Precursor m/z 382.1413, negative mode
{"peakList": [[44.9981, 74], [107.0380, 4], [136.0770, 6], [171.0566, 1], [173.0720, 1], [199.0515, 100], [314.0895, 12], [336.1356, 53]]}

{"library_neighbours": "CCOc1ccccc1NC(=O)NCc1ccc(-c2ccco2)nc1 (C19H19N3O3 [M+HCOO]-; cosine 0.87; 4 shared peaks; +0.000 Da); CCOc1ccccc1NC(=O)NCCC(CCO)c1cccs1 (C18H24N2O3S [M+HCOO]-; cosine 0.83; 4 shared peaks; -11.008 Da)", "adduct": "[M+HCOO]-", "candidate_formulas": "C12H24F4NO3P (+0.3 ppm), C19H19N3O3 (+1.4 ppm), C7H19F4N9S (+3.2 ppm), C11H23N5O5S (+3.3 ppm), C14H20ClN7O (+3.9 ppm); 25 CHNOPSFCl formulas within 5 ppm", "formula": "C19H19N3O3", "smiles": "CCOc1ccc(NC(=O)NCc2ccnc(-c3ccco3)c2)cc1", "instrument": "Orbitrap ID-X", "collision_energy": "NCE 20%"}
